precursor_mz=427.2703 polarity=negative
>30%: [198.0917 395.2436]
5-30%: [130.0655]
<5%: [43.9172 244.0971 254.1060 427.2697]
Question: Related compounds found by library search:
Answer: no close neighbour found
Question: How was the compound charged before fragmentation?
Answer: [M+HCOO]-
Question: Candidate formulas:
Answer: C18H34F4N4 (+0.4 ppm), C23H42S2 (-1.8 ppm), C13H32F2N10O (-2.0 ppm), C19H39FO6 (-2.5 ppm), C23H34N4O (-3.0 ppm); 14 CHNOPSFCl formulas within 5 ppm
Question: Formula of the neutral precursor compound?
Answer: C23H34N4O
Question: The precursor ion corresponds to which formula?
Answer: C24H35N4O3-
Question: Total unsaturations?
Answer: 9
Question: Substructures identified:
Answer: amide; tertiary amine; benzene ring; piperazine
Question: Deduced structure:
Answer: CCN1CCN(CCCNC(=O)c2cc(-c3ccc(C)c(C)c3)[nH]c2C)CC1
Question: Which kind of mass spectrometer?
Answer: Orbitrap ID-X
Question: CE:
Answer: merged NCE 20/30/60
